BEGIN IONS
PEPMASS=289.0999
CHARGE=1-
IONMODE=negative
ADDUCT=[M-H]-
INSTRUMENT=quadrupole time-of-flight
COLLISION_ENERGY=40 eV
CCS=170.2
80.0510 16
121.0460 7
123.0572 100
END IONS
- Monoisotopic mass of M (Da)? 290.1067
- Assign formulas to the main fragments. 121.0460 C8H6F-; 80.0510 C5H6N-
- Give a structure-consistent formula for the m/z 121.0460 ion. C8H6F-
- What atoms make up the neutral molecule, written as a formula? C15H15FN2O3
- Structure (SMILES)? Cn1cccc1C(=O)NC(CC(=O)O)c1ccc(F)cc1
